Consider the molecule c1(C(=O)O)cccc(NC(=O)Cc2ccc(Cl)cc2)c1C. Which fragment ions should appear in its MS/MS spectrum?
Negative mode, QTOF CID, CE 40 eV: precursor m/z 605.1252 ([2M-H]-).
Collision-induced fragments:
Product m/z  rel. int. [%]  annotation
125.017  5  C7H6Cl-
168.021  4  C8H7ClNO-
176.036  7  C9H6NO3-
258.068  100  C15H13ClNO-
302.059  90  C16H13ClNO3-
